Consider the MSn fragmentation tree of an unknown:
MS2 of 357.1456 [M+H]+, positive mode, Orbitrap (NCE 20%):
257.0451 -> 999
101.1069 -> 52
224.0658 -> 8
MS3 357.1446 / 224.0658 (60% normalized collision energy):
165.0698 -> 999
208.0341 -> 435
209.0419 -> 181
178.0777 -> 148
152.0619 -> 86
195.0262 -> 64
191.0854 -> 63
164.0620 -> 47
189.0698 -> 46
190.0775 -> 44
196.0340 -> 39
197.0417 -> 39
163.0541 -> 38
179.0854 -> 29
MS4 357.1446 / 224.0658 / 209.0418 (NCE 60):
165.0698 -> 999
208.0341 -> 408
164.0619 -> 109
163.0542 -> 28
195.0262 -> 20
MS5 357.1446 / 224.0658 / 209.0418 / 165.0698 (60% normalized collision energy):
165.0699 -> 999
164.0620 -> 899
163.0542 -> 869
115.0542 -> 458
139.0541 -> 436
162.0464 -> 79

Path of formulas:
C20H25N2S2+, minus C5H13N2S gives C15H12S+, minus CH3 gives C14H9S+, minus CS gives C13H9+
Q: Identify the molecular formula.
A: C20H24N2S2
Q: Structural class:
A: Benzothiepins / Dibenzothiepins
Q: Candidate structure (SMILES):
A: CSc1ccc2c(c1)C(N1CCN(C)CC1)Cc1ccccc1S2
